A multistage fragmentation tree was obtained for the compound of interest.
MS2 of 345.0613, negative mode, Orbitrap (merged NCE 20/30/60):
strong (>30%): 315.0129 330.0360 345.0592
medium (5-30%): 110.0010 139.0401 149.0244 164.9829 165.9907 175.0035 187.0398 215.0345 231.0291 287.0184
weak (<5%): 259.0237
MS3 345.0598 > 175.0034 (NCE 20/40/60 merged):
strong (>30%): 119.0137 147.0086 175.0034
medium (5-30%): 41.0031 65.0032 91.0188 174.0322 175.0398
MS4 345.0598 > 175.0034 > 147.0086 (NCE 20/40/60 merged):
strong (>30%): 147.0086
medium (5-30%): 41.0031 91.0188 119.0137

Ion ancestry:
C17H13O8- -(C8H10O4)-> C9H3O4- -(CO)-> C8H3O3-
Question: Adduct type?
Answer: [M-H]-
Question: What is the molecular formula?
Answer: C17H14O8
Question: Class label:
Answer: Flavonoids / O-methylated flavonoids
Question: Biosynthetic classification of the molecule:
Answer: Shikimates and Phenylpropanoids / Flavonoids / Flavonols
Question: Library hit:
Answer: Axillarin
Question: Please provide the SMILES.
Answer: COc1c(O)cc2oc(-c3ccc(O)c(O)c3)c(OC)c(=O)c2c1O
Question: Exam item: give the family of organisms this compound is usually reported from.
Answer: Asteraceae
